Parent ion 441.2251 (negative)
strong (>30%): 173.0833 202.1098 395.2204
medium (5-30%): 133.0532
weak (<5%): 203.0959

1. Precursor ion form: [M+HCOO]-
2. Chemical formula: C21H28N6O2
3. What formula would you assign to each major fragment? 395.2204 C21H27N6O2-, 202.1098 C10H12N5-, 173.0833 C9H9N4-, 133.0532 C6H5N4-
4. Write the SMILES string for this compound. O=C(C1CCCN1C(=O)C1CCCC1)N1CCC(Nc2ccc3nccn3n2)C1
5. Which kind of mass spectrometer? Bruker timsTOF Pro 2
6. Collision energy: 40 eV
7. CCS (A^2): 213.8
